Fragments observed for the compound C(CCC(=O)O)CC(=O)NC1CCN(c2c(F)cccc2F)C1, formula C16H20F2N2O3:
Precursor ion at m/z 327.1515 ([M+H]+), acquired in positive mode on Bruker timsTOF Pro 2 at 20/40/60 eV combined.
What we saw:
Major [above 30% of base peak] at m/z 182.0788 [C10H10F2N+]; 327.1521 [C16H21F2N2O3+]; 140.0318 [C7H4F2N+].
Moderate [5-30%] at m/z 199.1052 [C10H13F2N2+]; 142.0476 [C7H6F2N+]; 309.1420 [C16H19F2N2O2+].
Minor [below 5%] at m/z 120.0253; 101.0604 [C5H9O2+]; 180.0630 [C10H8F2N+]; 83.0498 [C5H7O+]; 111.0451; 148.0315.
